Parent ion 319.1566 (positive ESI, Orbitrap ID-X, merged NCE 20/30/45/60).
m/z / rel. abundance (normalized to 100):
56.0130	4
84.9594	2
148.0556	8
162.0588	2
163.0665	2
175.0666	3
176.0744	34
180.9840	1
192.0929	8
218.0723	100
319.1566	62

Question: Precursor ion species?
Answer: [M+H]+
Question: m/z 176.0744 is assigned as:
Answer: C10H9FN2+
Question: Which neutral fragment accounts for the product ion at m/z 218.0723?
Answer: C5H11NO
Question: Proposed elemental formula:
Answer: C16H19FN4O2
Question: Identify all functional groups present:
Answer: urea; benzene ring; imidazole; aryl fluoride
Question: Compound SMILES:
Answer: CC1(NC(=O)NCc2ccc(-n3ccnc3)c(F)c2)CCOC1
Question: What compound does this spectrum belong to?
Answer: 1-{[3-fluoro-4-(1H-imidazol-1-yl)phenyl]methyl}-3-(3-methyloxolan-3-yl)urea
